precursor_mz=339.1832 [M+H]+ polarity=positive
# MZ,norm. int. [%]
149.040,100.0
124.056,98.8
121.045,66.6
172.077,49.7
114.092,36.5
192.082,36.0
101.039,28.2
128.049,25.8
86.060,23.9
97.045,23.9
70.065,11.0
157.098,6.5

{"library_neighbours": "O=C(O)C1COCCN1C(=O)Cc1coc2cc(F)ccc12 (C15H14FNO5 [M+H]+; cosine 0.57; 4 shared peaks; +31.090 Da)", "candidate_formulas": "C16H23FN4O3 (+1.5 ppm), C14H25F3N4S (+2.1 ppm), C18H26O6 (+8.8 ppm); 38 CHNOPSFCl formulas within 10 ppm", "formula": "C16H23FN4O3", "precursor_ion": "C16H24FN4O3+", "fragments": "192.082 C11H11FNO+; 149.040 C9H6FO+; 124.056 C7H7FN+; 121.045 C8H6F+; 114.092 C6H12NO+; 101.039 C8H5+; 97.045 C6H6F+; 86.060 C4H8NO+", "smiles": "NC(=O)NC(CC(=O)NCCN1CCOCC1)c1ccccc1F", "instrument": "Bruker timsTOF Pro 2", "collision_energy": "60 eV", "ccs": "176.3"}
